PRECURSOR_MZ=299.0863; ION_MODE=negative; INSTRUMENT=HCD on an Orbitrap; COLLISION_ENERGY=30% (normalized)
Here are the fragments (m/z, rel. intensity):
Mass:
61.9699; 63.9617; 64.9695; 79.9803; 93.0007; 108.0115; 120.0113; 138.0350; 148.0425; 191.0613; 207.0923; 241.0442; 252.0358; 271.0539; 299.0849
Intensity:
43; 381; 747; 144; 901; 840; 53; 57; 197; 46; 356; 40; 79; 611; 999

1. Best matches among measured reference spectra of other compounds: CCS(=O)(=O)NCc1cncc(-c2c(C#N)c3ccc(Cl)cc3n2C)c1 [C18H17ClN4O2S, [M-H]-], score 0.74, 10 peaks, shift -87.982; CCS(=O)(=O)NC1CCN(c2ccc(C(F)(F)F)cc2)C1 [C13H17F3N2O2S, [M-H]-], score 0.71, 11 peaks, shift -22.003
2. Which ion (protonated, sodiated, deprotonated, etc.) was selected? [M-H]-
3. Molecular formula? C13H17FN2O3S
4. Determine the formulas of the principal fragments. 271.0539 C11H12FN2O3S-; 252.0358 C11H9FN2O2S-; 207.0923 C11H12FN2O-; 108.0115 C2H6NO2S-; 93.0007 C2H5O2S-; 79.9803 H2NO2S-; 64.9695 HO2S-; 63.9617 O2S-
5. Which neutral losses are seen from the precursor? C2H4 (ethylene) to 271.0539
6. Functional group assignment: amide, sulfonamide, benzene ring, pyrrolidine, aryl fluoride
7. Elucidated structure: CCS(=O)(=O)NC1CCN(C(=O)c2ccc(F)cc2)C1
8. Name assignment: N-[1-(4-FLUOROBENZOYL)PYRROLIDIN-3-YL]ETHANE-1-SULFONAMIDE
